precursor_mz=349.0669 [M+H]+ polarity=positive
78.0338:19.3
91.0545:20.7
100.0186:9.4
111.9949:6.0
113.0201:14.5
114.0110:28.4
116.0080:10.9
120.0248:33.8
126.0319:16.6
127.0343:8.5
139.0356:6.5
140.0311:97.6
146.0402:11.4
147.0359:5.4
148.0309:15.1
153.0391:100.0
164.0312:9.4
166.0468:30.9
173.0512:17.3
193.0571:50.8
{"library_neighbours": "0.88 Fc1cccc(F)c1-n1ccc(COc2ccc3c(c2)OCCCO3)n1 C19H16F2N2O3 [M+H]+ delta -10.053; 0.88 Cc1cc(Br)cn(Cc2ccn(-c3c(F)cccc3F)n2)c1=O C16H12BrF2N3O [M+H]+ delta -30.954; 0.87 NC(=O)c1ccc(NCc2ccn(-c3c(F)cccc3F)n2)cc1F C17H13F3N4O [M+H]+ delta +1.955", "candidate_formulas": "C16H11ClF2N4O (+1.9 ppm), C9H22ClN4O2PS2 (-4.0 ppm), C16H13FN2O4S (+4.6 ppm), C14H21O4PS2 (-6.5 ppm), C15H12F4O5 (-7.1 ppm); 127 CHNOPSFCl formulas within 10 ppm", "formula": "C16H11ClF2N4O", "fragments": "193.0571 C10H7F2N2+; 173.0512 C10H6FN2+; 114.0110 C5H5ClN+; 113.0201 C6H3F2+; 78.0338 C5H4N+", "smiles": "O=C(NCc1ccn(-c2c(F)cccc2F)n1)c1ccncc1Cl", "instrument": "Bruker timsTOF Pro 2", "collision_energy": "60 eV", "ccs": "175.6"}
